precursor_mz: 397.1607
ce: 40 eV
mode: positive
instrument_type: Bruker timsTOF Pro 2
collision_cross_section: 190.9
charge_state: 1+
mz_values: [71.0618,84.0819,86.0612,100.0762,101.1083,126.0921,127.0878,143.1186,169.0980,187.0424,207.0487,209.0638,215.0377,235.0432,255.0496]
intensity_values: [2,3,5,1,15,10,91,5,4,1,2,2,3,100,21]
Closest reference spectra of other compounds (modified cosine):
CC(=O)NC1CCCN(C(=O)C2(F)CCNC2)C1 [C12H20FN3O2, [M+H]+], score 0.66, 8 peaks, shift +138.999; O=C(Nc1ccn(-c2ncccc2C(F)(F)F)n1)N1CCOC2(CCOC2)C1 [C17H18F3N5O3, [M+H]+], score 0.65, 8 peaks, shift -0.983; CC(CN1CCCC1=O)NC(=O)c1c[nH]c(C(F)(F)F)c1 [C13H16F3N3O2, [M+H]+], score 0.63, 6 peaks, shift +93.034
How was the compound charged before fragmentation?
[M+H]+
Monoisotopic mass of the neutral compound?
396.1522
Predicted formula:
C17H19F3N6O2
Structural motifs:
amide, urea, pyridine, piperazine, pyrazole, trifluoromethyl
Inferred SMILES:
CC(=O)N1CCN(C(=O)Nc2ccn(-c3ncccc3C(F)(F)F)n2)C(C)C1
